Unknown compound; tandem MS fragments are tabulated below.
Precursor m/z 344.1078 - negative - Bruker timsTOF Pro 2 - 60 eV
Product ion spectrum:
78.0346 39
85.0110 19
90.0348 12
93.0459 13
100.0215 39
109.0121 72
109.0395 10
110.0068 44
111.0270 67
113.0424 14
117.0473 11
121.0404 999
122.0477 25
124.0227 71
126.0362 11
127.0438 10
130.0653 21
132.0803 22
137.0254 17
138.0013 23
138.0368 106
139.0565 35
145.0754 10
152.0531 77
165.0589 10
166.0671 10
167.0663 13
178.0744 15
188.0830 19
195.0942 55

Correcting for [M-H]-, the parent compound comes out at 344.1078 + 1.0073 = 345.1151 Da.
For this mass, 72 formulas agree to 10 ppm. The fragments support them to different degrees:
C17H19N3O3S +1.1 ppm, 99%
C14H20FN3O4S -2.3 ppm, 100%
C11H20N7O2PS +4.0 ppm, 100%
Tied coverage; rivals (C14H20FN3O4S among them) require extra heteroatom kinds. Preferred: C17H19N3O3S, +1.1 ppm, RDBE 10.
Major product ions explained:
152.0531 C8H10NS-, loss of C9H8N2O3
138.0368 C7H8NS-, loss of C10H10N2O3
124.0227 C6H6NS-, loss of C11H12N2O3
121.0404 C6H5N2O-, loss of C11H13NO2S
109.0121 C6H5S-, loss of C11H13N3O3
Structural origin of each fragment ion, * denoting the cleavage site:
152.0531 *Cc1nc2c(s1)CCCC2
138.0368 *c1nc2c(s1)CCCC2
121.0404 *NC(=O)c1ccc(*)cn1
Verdict: c12sc(CCCNC(=O)c3ccc(C(=O)O)cn3)nc1CCCC2 (formula C17H19N3O3S).
